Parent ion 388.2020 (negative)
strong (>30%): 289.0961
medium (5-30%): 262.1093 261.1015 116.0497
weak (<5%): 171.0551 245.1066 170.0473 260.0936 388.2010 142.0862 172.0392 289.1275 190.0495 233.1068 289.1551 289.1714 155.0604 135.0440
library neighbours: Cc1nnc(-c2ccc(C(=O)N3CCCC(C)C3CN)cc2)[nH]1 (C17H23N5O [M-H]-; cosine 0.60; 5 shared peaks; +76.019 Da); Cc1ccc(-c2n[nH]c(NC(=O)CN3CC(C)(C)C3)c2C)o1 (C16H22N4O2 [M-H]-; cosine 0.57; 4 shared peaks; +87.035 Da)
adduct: [M-H]-
formula: C24H27N3O2
groups: amide; benzene ring; indole; piperidine
smiles: Cc1cccc(C(=O)Nc2c(C(=O)N3CCC(C)CC3)[nH]c3ccc(C)cc23)c1
instrument: Orbitrap ID-X
collision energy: NCE 45%
